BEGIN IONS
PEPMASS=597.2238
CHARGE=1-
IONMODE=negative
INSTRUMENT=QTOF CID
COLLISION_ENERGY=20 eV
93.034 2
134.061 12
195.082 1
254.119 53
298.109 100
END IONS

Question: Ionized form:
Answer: [2M-H]-
Question: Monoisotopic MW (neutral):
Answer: 299.1158
Question: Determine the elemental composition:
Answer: C17H17NO4
Question: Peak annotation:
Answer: 298.109 C17H16NO4-, 254.119 C16H16NO2-, 134.061 C8H8NO-
Question: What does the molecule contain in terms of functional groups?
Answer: carboxylic acid; amide; benzene ring
Question: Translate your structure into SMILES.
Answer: CC(NC(=O)CC(=O)O)c1ccccc1Oc1ccccc1
Question: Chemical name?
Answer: 2-{[1-(2-phenoxyphenyl)ethyl]carbamoyl}acetic acid
